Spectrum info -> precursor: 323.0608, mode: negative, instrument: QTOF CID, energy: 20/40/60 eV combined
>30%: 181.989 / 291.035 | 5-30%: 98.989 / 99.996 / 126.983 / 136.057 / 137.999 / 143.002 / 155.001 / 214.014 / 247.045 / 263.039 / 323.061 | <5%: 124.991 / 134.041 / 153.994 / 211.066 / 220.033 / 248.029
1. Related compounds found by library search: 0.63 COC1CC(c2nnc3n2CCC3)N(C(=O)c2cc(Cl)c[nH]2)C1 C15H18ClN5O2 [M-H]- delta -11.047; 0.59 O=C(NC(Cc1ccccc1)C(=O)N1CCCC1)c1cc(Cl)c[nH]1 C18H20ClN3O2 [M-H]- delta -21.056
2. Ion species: [M-H]-
3. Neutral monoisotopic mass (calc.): 324.0677
4. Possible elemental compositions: C15H14ClFN2O3 (+1.2 ppm), C10H19F3O4S2 (+1.2 ppm), C7H19Cl2FN6OS (-6.6 ppm), C13H13ClF4N2O (+8.7 ppm); 89 CHNOPSFCl formulas within 10 ppm
5. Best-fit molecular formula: C15H14ClFN2O3
6. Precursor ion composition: C15H13ClFN2O3-
7. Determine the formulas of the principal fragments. 291.035 C14H9ClFN2O2-, 247.045 C13H9ClFN2-, 214.014 C8H7ClN2O3-, 181.989 C7H3ClN2O2-, 155.001 C6H4ClN2O-, 143.002 C5H4ClN2O-, 136.057 C8H7FN-, 99.996 C4H3ClN-
8. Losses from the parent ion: CH4O (methanol) to 291.035
9. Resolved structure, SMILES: COC(=O)C(Cc1ccc(F)cc1)NC(=O)c1cc(Cl)c[nH]1
10. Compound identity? methyl 2-[(4-chloro-1H-pyrrol-2-yl)formamido]-3-(4-fluorophenyl)propanoate
